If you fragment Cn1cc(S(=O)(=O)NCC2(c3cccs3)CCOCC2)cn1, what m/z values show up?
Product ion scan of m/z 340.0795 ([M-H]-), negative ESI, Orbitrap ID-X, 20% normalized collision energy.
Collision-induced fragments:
165.038   9 <C9H9OS->, 167.054   2 <C9H11OS->, 340.081   100 <C14H18N3O3S2->
